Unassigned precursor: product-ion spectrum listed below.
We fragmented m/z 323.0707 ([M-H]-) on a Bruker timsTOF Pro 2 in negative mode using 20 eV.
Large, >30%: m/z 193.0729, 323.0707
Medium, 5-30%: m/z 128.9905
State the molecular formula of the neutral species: C14H14ClFN4O2
Annotated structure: O=C(NCC1CCC(c2ncn[nH]2)O1)c1c(F)cccc1Cl
